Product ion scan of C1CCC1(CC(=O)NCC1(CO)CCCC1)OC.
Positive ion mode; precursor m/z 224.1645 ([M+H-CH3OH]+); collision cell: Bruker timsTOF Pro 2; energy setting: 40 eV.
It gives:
#1 65.039 0.05 C5H5+
#2 67.055 0.37 C5H7+
#3 77.040 0.11 C6H5+
#4 81.071 0.08 C6H9+
#5 84.045 0.04 C4H6NO+
#6 91.055 0.10 C7H7+
#7 93.071 0.25 C7H9+
#8 95.050 0.03 C6H7O+
#9 95.086 1.00 C7H11+
#10 110.099 0.02 C7H12N+
#11 112.075 0.02 C6H10NO+
#12 138.092 0.04 C8H12NO+
CCS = 153.4
